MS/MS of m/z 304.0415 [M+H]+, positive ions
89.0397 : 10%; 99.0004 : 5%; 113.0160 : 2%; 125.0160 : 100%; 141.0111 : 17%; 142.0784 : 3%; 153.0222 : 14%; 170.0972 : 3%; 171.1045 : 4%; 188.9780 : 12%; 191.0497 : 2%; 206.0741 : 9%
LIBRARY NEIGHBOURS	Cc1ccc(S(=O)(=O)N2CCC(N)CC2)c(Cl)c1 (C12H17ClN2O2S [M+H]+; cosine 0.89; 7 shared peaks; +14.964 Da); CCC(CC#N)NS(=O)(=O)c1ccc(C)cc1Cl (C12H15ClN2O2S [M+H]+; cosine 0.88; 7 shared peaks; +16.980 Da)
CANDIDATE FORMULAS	C7H9ClF3N5O3 (-1.2 ppm), C12H14ClNO4S (+3.4 ppm), C8H18NO5PS2 (-7.2 ppm), C13H4F3N5O (-8.5 ppm); 60 CHNOPSFCl formulas within 10 ppm
FORMULA	C12H14ClNO4S
FRAGMENTS	188.9780 C7H6ClO2S+, 125.0160 C7H6Cl+, 89.0397 C7H5+
DIAGNOSTIC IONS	125.0160 = chlorobenzyl
SMILES	Cc1ccc(S(=O)(=O)N2CCC(C(=O)O)C2)c(Cl)c1
INSTRUMENT	Bruker timsTOF Pro 2
COLLISION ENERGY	40 eV
CCS	159.2
